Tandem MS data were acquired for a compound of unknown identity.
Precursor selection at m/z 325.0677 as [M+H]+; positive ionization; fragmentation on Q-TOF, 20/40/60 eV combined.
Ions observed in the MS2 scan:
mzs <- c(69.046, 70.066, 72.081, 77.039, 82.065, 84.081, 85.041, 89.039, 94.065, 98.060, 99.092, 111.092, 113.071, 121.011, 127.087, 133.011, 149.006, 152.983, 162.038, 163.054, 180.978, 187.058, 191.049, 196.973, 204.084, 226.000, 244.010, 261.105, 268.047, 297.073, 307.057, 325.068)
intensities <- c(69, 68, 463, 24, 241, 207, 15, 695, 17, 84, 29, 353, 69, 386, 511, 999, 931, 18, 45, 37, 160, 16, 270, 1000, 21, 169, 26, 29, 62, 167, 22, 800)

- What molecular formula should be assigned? C14H16N2O3S2
- Structure, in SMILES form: CC1(C)CNC(=O)CN1S(=O)(=O)c1csc2ccccc12
